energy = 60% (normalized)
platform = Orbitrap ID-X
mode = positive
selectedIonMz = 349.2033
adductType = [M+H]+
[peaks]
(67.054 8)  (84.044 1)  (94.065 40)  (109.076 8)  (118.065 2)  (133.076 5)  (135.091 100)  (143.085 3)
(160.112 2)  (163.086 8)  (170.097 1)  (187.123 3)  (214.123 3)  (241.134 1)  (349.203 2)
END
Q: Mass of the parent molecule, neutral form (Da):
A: 348.1950
Q: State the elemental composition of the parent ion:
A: C21H25N4O+
Q: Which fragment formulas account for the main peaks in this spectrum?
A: 163.086 C9H11N2O+; 135.091 C8H11N2+; 109.076 C6H9N2+; 94.065 C6H8N+; 67.054 C5H7+
Q: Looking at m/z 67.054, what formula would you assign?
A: C5H7+
Q: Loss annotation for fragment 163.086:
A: C12H14N2
Q: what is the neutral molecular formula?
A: C21H24N4O
Q: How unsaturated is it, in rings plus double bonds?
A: 12
Q: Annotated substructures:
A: amide; nitrile; benzene ring; piperidine; imidazole
Q: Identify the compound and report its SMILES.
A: Cc1nc2c([nH]1)CC(C(=O)N1CCC(C#N)(c3ccccc3)CC1)CC2
